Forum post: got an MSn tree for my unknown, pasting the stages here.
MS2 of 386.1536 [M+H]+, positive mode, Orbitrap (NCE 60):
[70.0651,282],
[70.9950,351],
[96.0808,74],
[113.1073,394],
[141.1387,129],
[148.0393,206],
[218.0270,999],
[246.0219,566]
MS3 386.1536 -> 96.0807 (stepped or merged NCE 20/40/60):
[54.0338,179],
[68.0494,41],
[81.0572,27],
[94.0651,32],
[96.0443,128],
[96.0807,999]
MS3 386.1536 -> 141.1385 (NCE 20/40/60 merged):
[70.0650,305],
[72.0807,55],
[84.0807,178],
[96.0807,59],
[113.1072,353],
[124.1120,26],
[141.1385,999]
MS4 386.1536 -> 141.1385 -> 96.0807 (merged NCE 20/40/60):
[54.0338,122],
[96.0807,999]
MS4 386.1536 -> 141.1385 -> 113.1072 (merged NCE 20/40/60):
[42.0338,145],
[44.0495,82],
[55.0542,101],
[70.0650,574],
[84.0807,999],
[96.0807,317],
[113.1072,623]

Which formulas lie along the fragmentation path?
C20H24N3O3S+ -(C14H14N2O3S)-> C6H10N+
C20H24N3O3S+ -(C12H7NO3S)-> C8H17N2+ -(C2H7N)-> C6H10N+
C20H24N3O3S+ -(C12H7NO3S)-> C8H17N2+ -(C2H4)-> C6H13N2+
Q: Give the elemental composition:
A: C20H23N3O3S
Q: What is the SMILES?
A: O=C(Cc1csc(-c2ccc3c(c2)OCO3)n1)N1CCC(N2CCCC2)C1
